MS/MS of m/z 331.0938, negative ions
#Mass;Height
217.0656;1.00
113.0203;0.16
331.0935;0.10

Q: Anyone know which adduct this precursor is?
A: [M-H]-
Q: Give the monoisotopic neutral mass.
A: 332.1006
Q: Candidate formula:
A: C14H18F2N2O3S
Q: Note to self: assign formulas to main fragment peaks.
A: 217.0656 C8H13N2O3S-, 113.0203 C6H3F2-
Q: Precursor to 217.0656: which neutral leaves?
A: C6H4F2
Q: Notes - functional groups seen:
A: amide; sulfonamide; benzene ring; aryl fluoride
Q: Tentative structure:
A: CC1(CS(=O)(=O)NCCNC(=O)c2c(F)cccc2F)CC1
Q: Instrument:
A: Bruker timsTOF Pro 2
Q: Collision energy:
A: 20 eV
Q: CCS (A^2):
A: 175.2
